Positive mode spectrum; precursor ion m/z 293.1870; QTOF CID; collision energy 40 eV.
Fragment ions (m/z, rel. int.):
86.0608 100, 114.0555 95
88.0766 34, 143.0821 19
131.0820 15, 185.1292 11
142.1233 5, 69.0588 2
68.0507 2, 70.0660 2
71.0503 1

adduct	[M+H]+
formula	C16H24N2O3
smiles	CCC(CNC(=O)N1CCCCO1)Oc1ccccc1C
